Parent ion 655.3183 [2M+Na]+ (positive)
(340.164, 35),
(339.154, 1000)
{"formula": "C15H20N6O2", "precursor_ion": "C30H40N12NaO4+", "fragments": "339.154 C15H20N6NaO2+", "instrument": "Bruker timsTOF Pro 2", "collision_energy": "20 eV", "ccs": "255.4"}
